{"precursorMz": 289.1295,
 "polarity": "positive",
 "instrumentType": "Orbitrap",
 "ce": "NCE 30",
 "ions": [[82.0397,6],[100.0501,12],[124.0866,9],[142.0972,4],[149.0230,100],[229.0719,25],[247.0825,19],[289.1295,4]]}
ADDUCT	[M+H]+
NEUTRAL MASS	288.1222
PRECURSOR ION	C14H17N4O3+
FRAGMENTS	247.0825 C11H11N4O3+, 229.0719 C11H9N4O2+, 149.0230 C8H5O3+, 124.0866 C6H10N3+, 82.0397 C3H4N3+
NEUTRAL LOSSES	C3H6 (propene) to 247.0825
FORMULA	C14H16N4O3
RDBE	9
GROUPS	carboxylic acid, amide, benzene ring
SMILES	CC(C)n1ncnc1CNC(=O)c1cccc(C(=O)O)c1
